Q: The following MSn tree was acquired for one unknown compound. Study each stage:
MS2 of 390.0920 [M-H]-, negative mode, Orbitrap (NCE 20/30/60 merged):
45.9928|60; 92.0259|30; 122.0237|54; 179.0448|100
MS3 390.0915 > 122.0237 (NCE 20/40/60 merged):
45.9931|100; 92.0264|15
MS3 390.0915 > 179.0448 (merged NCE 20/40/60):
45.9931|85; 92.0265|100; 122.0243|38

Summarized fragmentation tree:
C21H16N3O3S- -(C13H9NS)-> C8H7N2O3-
Formula	C21H17N3O3S
Smiles	CN(C(=O)c1ccccc1[N+](=O)[O-])C(c1cccs1)c1c[nH]c2ccccc12
